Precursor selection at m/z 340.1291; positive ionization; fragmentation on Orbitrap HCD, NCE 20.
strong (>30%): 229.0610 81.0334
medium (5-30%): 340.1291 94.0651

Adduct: [M+H]+. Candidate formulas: C18H17N3O4 (-0.2 ppm), C12H18N7O3P (+2.8 ppm), C12H26N3O2PS2 (+4.2 ppm), C11H19F6N3S (+4.2 ppm); 32 CHNOPSFCl formulas within 5 ppm. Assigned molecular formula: C18H17N3O4. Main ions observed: 229.0610 C12H9N2O3+, 94.0651 C6H8N+, 81.0334 C5H5O+. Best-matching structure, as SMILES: Cc1c(C(=O)O)cnn1-c1ccc(C(=O)N(C)Cc2ccoc2)cc1.
